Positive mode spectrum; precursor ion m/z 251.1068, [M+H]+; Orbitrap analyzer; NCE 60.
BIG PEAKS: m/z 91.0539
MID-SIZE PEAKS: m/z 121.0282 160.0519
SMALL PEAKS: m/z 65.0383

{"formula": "C17H14O2", "class": "Organoheterocyclic compounds > Benzopyrans", "np_class": "Polyketides > Chromanes", "groups": "benzene ring", "smiles": "O=c1cc(CCc2ccccc2)oc2ccccc12", "name": "2-(2-Phenylethyl)chromone"}
